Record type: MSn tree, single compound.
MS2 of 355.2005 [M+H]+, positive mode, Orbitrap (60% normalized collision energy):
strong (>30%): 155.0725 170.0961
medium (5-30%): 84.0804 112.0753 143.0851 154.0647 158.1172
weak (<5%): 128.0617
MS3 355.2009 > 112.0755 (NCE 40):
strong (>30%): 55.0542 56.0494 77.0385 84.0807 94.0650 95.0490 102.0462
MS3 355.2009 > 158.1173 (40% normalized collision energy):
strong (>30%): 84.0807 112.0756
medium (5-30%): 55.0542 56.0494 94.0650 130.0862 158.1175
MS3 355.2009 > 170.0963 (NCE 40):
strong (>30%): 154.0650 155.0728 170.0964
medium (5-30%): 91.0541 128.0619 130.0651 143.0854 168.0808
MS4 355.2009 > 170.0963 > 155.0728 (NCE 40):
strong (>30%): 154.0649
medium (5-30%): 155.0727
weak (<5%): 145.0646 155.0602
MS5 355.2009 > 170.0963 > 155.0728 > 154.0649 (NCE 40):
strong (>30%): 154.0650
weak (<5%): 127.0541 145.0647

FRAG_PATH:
C21H27N2O3+ -(C15H17NO2)-> C6H10NO+
C21H27N2O3+ -(C13H11NO)-> C8H16NO2+
C21H27N2O3+ -(C9H15NO3)-> C12H12N+ -(CH3)-> C11H9N+ -(H)-> C11H8N+
1. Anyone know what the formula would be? C21H26N2O3
2. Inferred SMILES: C(=O)(OCC)C1CCN(C(=O)Cc2cccn2-c2ccc(C)cc2)CC1
3. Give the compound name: ETHYL 1-{2-[1-(4-METHYLPHENYL)-1H-PYRROL-2-YL]ACETYL}PIPERIDINE-4-CARBOXYLATE
